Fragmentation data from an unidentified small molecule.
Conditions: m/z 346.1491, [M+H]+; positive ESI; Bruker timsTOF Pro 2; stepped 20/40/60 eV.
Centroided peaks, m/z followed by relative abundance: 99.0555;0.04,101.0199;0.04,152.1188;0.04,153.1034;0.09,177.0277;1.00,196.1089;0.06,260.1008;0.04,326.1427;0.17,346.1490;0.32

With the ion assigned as [M+H]+, the free molecule has mass 346.1491 - 1.0073 = 345.1418.
Accurate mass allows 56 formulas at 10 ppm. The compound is C14H18F3N5O2 (+1.6 ppm, 7 rings plus double bonds).
Product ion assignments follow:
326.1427 C14H18F2N5O2+, loss of hydrogen fluoride (FH)
260.1008 C11H13F3N3O+, loss of C3H6N2O
196.1089 C9H14N3O2+, loss of C5H5F3N2
177.0277 C6H4F3N2O+, loss of C8H15N3O
99.0555 C4H7N2O+, loss of C10H12F3N3O
Portions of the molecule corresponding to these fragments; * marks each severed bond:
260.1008 *C1CCCN(C(=O)c2cn(C)nc2C(F)(F)F)C1
196.1089 *C(=O)N1CCCC(N2CCNC2=O)C1
177.0277 *C(=O)c1cn(C)nc1C(F)(F)F
99.0555 *C(*)N1CCNC1=O
Conclusion: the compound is Cn1cc(C(=O)N2CCCC(N3CCNC3=O)C2)c(C(F)(F)F)n1, formula C14H18F3N5O2.
